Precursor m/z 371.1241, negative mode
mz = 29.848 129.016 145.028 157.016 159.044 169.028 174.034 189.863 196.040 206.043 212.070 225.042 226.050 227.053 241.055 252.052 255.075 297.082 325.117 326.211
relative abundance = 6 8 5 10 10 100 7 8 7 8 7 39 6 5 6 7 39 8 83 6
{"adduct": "[M+HCOO]-", "formula": "C16H17F3N2O2", "precursor_ion": "C17H18F3N2O4-", "neutral_losses": "CH2O2 (formic acid from the adduct) to 325.117", "smiles": "CC1(O)CCN(C(=O)NCC#Cc2cccc(C(F)(F)F)c2)C1", "name": "3-hydroxy-3-methyl-N-{3-[3-(trifluoromethyl)phenyl]prop-2-yn-1-yl}pyrrolidine-1-carboxamide", "instrument": "Bruker timsTOF Pro 2", "collision_energy": "20/40/60 eV combined", "ccs": "188.9"}
